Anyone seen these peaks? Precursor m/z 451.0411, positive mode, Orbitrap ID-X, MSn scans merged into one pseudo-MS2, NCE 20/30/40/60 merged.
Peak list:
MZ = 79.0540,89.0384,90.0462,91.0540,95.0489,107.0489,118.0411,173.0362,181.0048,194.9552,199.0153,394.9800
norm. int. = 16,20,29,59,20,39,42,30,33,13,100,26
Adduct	[M+H]+
Formula	C19H20BrN2O4P
Name	Ibrolipim
Smiles	CCOP(=O)(Cc1ccc(C(=O)Nc2ccc(Br)cc2C#N)cc1)OCC
